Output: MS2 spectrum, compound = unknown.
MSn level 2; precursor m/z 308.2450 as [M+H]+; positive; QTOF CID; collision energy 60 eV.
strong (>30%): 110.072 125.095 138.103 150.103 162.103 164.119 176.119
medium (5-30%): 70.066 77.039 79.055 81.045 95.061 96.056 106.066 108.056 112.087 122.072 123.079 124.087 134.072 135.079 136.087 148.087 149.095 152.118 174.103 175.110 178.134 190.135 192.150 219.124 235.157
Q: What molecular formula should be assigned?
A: C16H29N5O
Q: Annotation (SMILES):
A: CC(C)c1nc(CC2CCN(C(=O)N(C)C(C)C)CC2)n[nH]1
